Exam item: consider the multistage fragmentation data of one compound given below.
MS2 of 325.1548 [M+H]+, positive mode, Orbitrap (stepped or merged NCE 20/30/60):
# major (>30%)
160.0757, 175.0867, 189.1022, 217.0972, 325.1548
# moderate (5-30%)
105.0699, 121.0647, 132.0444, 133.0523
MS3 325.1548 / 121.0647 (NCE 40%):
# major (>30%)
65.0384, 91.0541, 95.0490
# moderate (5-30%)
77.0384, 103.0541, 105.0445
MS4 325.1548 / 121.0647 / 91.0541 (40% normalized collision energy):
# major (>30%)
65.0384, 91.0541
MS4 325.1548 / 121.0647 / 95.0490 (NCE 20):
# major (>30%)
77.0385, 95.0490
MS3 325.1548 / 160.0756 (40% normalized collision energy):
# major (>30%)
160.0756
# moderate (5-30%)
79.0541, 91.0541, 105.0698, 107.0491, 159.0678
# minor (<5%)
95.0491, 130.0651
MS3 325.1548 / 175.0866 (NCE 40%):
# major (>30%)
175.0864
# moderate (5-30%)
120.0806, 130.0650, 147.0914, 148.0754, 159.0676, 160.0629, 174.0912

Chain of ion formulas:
C19H21N2O3+, minus C11H12N2O2 gives C8H9O+, minus CH2O gives C7H7+
C19H21N2O3+, minus C11H12N2O2 gives C8H9O+, minus C2H2 gives C6H7O+
C19H21N2O3+, minus C9H11NO2 gives C10H10NO+
C19H21N2O3+, minus C9H10O2 gives C10H11N2O+
1. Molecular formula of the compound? C19H20N2O3
2. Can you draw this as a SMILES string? Cc1ccc(OCC(=O)NN=C2CCOc3c(C)cccc32)cc1
